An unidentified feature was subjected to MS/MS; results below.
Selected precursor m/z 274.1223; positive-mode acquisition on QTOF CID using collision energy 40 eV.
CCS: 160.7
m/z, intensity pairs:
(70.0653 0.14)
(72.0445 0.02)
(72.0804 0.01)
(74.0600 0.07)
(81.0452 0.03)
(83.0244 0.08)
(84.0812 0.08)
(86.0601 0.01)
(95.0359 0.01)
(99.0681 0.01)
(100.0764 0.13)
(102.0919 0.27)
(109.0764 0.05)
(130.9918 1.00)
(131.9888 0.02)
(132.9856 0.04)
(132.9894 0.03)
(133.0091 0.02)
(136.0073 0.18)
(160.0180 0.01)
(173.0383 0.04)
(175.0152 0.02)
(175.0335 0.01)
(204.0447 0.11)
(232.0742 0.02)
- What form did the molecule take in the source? [M+H]+
- Which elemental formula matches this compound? C11H19N3O3S
- Structure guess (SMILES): CC(C)n1cc(S(=O)(=O)N2CCCOCC2)cn1
